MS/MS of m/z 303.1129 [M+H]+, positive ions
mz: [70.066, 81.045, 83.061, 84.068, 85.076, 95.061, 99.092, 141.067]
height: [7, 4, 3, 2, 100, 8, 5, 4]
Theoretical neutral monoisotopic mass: 302.1049. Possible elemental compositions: C11H18N4O4S (+2.5 ppm), C14H17F3N2S (-2.7 ppm), C11H18F4N2OS (-6.5 ppm); 51 CHNOPSFCl formulas within 10 ppm. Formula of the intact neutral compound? C11H18N4O4S. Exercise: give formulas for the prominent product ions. 141.067 C6H9N2O2+, 99.092 C5H11N2+, 95.061 C5H7N2+, 85.076 C4H9N2+, 70.066 C4H8N+. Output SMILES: CC1CNCCN1S(=O)(=O)c1cn(C)c(=O)n(C)c1=O. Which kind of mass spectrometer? Bruker timsTOF Pro 2. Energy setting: 60 eV. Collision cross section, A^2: 167.4.
